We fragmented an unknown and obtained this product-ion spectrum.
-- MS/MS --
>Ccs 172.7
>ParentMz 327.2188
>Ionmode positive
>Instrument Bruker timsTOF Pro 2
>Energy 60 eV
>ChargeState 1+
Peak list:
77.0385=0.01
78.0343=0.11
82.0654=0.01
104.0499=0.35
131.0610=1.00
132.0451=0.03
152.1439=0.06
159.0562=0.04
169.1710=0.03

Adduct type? [M+H]+. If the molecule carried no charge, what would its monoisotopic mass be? 326.2107. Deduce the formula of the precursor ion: C19H27N4O+. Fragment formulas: 169.1710 C10H21N2+; 159.0562 C9H7N2O+; 152.1439 C10H18N+; 131.0610 C8H7N2+; 104.0499 C7H6N+; 78.0343 C5H4N+. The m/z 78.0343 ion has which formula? C5H4N+. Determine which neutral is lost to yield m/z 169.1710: C9H6N2O. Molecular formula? C19H26N4O. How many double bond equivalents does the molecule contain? 9. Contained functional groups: amide; secondary amine; pyridine; piperidine; pyrazole. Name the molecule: 1-{[3,4'-bipiperidin]-1-yl}-2-{pyrazolo[1,5-a]pyridin-3-yl}ethan-1-one. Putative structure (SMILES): O=C(Cc1cnn2ccccc12)N1CCCC(C2CCNCC2)C1.
